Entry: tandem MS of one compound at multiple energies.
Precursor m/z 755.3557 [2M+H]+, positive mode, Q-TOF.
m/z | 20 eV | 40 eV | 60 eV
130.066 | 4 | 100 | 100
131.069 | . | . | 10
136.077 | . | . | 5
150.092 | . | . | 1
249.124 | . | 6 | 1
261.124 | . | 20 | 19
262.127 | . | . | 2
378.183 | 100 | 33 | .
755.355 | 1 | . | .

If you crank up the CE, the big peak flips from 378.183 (C22H24N3O3+) to 130.066 (C9H8N+).
{"formula": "C22H23N3O3", "smiles": "COc1ccc(N2CC(C(=O)N(C)Cc3cc4ccccc4[nH]3)CC2=O)cc1"}
